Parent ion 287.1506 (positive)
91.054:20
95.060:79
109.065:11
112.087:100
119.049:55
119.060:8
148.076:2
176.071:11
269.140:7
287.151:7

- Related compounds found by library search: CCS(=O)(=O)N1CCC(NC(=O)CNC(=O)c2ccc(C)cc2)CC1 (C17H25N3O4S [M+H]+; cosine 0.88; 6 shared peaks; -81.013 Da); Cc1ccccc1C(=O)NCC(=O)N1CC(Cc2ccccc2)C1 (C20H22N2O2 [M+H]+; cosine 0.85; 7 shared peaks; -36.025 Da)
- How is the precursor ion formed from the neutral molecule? [M+H]+
- Top-ranked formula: C15H18N4O2
- Major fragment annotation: 269.140 C15H17N4O+; 176.071 C10H10NO2+; 119.049 C8H7O+; 112.087 C5H10N3+; 95.060 C5H7N2+; 91.054 C7H7+
- Detected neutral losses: H2O (water) to 269.140
- What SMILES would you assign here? Cc1ccc(C(=O)NCC(=O)NCc2ccn(C)n2)cc1
- Instrument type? Orbitrap ID-X
- CE: NCE 15/20/60 merged
